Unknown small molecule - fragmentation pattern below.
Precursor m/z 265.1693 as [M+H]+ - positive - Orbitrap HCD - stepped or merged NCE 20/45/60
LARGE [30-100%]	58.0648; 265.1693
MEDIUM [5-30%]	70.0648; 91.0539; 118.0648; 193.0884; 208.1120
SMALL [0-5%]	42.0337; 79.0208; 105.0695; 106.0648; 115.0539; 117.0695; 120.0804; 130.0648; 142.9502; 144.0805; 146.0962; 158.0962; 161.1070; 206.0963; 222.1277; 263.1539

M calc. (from [M+H]+): 265.1693 - 1.0073 = 264.1620 Da
A 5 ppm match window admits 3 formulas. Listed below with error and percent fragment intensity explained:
C10H24N4O2S +0.1 ppm, 40%
C8H18F2N8 -0.9 ppm, 75%
C18H20N2 -2.4 ppm, 96%
C18H20N2 is favoured by the fragmentation data (-2.4 ppm; RDBE 10).
Annotated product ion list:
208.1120 C15H14N+, loss of C3H7N
193.0884 C14H11N+, loss of C4H10N
118.0648 C8H8N+, loss of C10H13N
115.0539 C9H7+, loss of C9H14N2
91.0539 C7H7+, loss of C11H14N2; benzyl/tropylium
70.0648 C4H8N+, loss of C14H13N
58.0648 C3H8N+, loss of C15H13N
Substructures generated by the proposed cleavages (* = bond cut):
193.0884 *C1c2ccccc2Cc2ccccc2N1*
70.0648 *CCN(C)C*
It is mianserin, C18H20N2; SMILES string CN1CCN2c3ccccc3Cc3ccccc3C2C1.
Q: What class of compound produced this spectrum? Organoheterocyclic compounds > Benzazepines > Dibenzazepines
